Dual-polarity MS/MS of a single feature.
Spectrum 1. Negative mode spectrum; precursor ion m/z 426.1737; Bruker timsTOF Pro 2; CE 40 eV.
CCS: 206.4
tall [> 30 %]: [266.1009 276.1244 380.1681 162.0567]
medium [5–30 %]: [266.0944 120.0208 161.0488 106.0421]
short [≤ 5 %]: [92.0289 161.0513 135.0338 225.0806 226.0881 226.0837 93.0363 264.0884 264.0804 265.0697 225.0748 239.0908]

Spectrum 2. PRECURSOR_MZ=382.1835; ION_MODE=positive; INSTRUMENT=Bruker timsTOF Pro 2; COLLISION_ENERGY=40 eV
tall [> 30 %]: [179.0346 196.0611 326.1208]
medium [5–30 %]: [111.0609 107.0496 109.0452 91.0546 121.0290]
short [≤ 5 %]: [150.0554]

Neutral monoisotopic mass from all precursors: 381.1755 from 426.1737 as [M+HCOO]-; 381.1762 from 382.1835 as [M+H]+.
Neutral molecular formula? C20H25F2NO4. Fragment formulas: from the [M+HCOO]- precursor, 380.1681 C20H24F2NO4-; 276.1244 C15H18NO4-; 266.1009 C14H14F2NO2-; 161.0488 C9H7NO2-; 120.0208 C7H4O2-. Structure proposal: CC(C)(C)OC(=O)COc1ccc(C(=O)NC2CC3(C2)CC(F)(F)C3)cc1. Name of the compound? tert-butyl 2-[4-({6,6-difluorospiro[3.3]heptan-2-yl}carbamoyl)phenoxy]acetate.
